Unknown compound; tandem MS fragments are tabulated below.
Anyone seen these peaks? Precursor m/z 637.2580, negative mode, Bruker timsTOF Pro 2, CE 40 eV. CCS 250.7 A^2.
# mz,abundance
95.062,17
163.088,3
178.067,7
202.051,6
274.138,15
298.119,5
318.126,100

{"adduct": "[2M-H]-", "formula": "C16H18FN3O3", "smiles": "Cc1cc(C)n(C(C)CC(=O)Nc2cc(C(=O)O)ccc2F)n1"}
